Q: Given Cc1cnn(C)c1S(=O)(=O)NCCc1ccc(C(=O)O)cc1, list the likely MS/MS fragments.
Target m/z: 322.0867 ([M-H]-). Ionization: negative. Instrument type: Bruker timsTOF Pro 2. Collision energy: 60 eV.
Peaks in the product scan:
91.055 999 C7H7-
77.966 662 NO2S-
135.045 234 C8H7O2-
95.061 220 C5H7N2-
174.032 122
95.049 67 C6H7O-
79.980 65 H2NO2S-
159.024 64
92.063 25 C7H8-
116.052 21 C8H6N-
Ion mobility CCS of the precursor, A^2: 168.8
